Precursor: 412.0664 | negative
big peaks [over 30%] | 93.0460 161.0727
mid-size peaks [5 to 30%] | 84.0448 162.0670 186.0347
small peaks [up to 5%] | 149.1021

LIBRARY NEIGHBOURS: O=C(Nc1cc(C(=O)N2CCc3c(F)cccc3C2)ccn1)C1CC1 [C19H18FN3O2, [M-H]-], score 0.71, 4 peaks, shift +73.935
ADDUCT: [M-H]-
FORMULA: C20H20BrN3O2
FRAGMENTS: 162.0670 C8H8N3O-, 161.0727 C9H9N2O-, 93.0460 C5H5N2-
SMILES: C1C(NC(=O)c2ccnc(NC(=O)C3CC3)c2)CC1c1ccc(Br)cc1
INSTRUMENT: Bruker timsTOF Pro 2
COLLISION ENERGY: 60 eV
CCS: 203.8
